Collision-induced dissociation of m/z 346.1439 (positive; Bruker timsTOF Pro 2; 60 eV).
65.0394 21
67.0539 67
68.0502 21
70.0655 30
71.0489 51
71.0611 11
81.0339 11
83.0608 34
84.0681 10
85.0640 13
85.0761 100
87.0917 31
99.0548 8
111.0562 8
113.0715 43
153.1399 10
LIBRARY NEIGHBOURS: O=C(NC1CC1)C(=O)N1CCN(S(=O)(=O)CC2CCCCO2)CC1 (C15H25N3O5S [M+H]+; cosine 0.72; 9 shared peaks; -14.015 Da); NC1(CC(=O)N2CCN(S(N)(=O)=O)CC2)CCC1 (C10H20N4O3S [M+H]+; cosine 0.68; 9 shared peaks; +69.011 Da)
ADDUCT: [M+H]+
FORMULA: C14H23N3O5S
NAME: N-cyclopropyl-2-oxo-2-{4-[(oxolan-2-yl)methanesulfonyl]piperazin-1-yl}acetamide
SMILES: O=C(NC1CC1)C(=O)N1CCN(S(=O)(=O)CC2CCCO2)CC1
